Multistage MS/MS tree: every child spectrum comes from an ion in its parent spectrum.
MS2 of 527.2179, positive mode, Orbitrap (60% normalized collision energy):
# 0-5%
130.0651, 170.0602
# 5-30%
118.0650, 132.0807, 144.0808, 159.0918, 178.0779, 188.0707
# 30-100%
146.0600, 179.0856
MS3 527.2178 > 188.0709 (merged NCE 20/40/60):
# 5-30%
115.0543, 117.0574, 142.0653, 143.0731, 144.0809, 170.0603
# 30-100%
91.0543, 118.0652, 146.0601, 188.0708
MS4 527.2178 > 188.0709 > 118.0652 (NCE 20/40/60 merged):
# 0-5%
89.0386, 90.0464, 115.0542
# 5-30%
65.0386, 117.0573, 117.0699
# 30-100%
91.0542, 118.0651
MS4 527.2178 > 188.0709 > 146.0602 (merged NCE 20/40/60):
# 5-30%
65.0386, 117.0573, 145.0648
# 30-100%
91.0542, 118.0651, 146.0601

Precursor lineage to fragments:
C31H31N2O6+ -(C20H21NO4)-> C11H10NO2+ -(C3H2O2)-> C8H8N+
C31H31N2O6+ -(C20H21NO4)-> C11H10NO2+ -(C2H2O)-> C9H8NO+
Q: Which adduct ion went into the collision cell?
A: [M+H]+
Q: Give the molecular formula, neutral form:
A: C31H30N2O6
Q: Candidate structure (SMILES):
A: CC(C)(C)OC(=O)n1cc(CC(NC(=O)OCC2c3ccccc3-c3ccccc32)C(=O)O)c2ccccc21
Q: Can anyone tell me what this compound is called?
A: Fmoc-D-Trp(Boc)-OH
